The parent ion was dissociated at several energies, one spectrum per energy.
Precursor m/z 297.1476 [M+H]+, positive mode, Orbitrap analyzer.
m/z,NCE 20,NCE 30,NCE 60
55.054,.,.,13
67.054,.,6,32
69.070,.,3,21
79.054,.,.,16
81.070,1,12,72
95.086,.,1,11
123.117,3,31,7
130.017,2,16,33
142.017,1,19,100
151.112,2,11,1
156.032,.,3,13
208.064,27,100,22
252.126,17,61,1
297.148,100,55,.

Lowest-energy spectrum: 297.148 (C14H22ClN4O+) on top. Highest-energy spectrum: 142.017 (C5H5ClN3+) on top.
FRAGMENTS	252.126 C13H19ClN3+; 208.064 C10H11ClN3+; 156.032 C6H7ClN3+; 151.112 C10H15O+; 142.017 C5H5ClN3+; 130.017 C4H5ClN3+; 123.117 C9H15+; 95.086 C7H11+
FORMULA	C14H21ClN4O
SMILES	C1CC(CC(C)(C)C(N)=O)CN(c2ncncc2Cl)C1
